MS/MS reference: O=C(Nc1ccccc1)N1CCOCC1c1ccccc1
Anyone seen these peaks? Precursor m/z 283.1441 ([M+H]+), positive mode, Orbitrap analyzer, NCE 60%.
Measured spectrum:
42.0337: 5 (C2H4N+)
44.0493: 100 (C2H6N+)
58.0649: 4 (C3H8N+)
70.0285: 10 (C3H4NO+)
72.0441: 4 (C3H6NO+)
86.0597: 11 (C4H8NO+)
91.0540: 8 (C7H7+)
92.0492: 20 (C6H6N+)
95.0489: 13
103.0540: 9 (C8H7+)
105.0696: 8 (C8H9+)
118.0649: 4 (C8H8N+)
119.0728: 7 (C8H9N+)
120.0442: 7 (C7H6NO+)
120.0806: 6 (C8H10N+)
163.0866: 10 (C9H11N2O+)
